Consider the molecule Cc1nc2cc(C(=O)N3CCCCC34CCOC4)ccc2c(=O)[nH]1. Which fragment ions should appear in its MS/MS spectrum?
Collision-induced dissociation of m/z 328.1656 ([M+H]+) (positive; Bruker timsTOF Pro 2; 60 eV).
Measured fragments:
90.0342 12 C6H4N+
118.0290 100
131.0604 2 C8H7N2+
159.0559 19 C9H7N2O+
187.0524 24
CCS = 179.6
